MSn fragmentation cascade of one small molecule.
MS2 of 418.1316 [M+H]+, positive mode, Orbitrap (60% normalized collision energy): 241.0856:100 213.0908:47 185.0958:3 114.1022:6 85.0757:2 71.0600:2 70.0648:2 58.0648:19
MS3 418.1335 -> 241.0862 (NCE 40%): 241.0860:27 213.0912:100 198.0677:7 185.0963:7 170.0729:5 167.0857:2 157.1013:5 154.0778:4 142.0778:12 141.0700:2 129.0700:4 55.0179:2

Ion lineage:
C21H24NO6S+ -(C6H11NO3S)-> C15H13O3+
- What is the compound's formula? C21H23NO6S
- Structural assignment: Cc1coc2c1c(C)cc1oc(=O)c(CC(=O)NC3(C)CCS(=O)(=O)C3)c(C)c12
